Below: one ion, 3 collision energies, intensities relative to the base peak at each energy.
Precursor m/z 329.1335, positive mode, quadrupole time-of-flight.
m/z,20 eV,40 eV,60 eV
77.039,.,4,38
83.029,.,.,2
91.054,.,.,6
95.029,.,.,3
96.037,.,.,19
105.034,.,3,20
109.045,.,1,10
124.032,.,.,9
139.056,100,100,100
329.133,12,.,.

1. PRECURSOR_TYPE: [M+H]+
2. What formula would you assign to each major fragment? 139.056 C8H8FO+, 105.034 C7H5O+, 96.037 C6H5F+, 77.039 C6H5+
3. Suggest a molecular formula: C15H21FN2O3S
4. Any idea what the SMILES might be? COc1ccc(CN2CCC(S(=O)(=O)NC3CC3)C2)cc1F
5. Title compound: N-cyclopropyl-1-[(3-fluoro-4-methoxyphenyl)methyl]pyrrolidine-3-sulfonamide
